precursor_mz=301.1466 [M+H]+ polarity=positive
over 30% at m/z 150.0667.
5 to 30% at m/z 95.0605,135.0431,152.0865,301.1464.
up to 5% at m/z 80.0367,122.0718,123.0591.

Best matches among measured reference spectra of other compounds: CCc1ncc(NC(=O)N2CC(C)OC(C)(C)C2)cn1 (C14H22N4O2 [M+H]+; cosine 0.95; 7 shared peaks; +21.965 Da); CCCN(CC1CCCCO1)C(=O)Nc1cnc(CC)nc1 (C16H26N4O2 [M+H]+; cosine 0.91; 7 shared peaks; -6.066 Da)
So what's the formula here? C16H17FN4O
SMILES: CCc1ncc(NC(=O)N2CCc3ccc(F)cc3C2)cn1
Compound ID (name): N-(2-ethylpyrimidin-5-yl)-7-fluoro-1,2,3,4-tetrahydroisoquinoline-2-carboxamide
Instrument: Bruker timsTOF Pro 2
Which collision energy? stepped 20/40/60 eV
CCS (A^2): 177.5
